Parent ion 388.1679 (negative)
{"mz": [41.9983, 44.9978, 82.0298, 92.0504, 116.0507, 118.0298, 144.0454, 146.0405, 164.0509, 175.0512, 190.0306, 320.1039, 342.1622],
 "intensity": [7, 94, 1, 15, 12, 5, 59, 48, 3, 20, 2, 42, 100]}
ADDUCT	[M+HCOO]-
CANDIDATE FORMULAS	C13H30ClN3O3S (+0.2 ppm), C19H22FN3O2 (+0.3 ppm), C11H24ClF2N7O (-0.6 ppm), C16H23F2N3O3 (-3.1 ppm), C14H22F5N3O (+4.1 ppm); 22 CHNOPSFCl formulas within 5 ppm
FORMULA	C19H22FN3O2
PRECURSOR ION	C20H23FN3O4-
NEUTRAL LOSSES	CH2O2 (formic acid from the adduct) to 342.1622
DIAGNOSTIC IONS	41.9983 = cyanate
SMILES	C(NC(=O)c1cc(F)c2ncccc2c1)C1CCN1C1CCOCC1
INSTRUMENT	Orbitrap ID-X, MSn scans merged into one pseudo-MS2
COLLISION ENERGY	NCE 15/20/40/60 merged
